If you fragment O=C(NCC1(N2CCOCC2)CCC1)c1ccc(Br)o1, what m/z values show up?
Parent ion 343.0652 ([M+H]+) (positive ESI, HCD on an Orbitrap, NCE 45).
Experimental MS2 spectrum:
Large at m/z 172.923.
Medium at m/z 67.054	88.076	189.950	255.997.
Small at m/z 126.091	154.123	343.065.
